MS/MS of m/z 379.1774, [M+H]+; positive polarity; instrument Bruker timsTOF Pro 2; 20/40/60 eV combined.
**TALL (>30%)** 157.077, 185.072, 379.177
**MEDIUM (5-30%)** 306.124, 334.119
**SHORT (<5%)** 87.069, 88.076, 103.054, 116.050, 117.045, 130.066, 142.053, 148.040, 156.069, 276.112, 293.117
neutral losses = C2H7N (dimethylamine or ethylamine) to 334.119
formula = C21H22N4O3
groups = amide; benzene ring
smiles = c1c(C(=O)Nc2ccc(OCC(=O)N(C)C)cc2)ccc2nc(C)c(C)nc12
name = N-{4-[(dimethylcarbamoyl)methoxy]phenyl}-2,3-dimethylquinoxaline-6-carboxamide
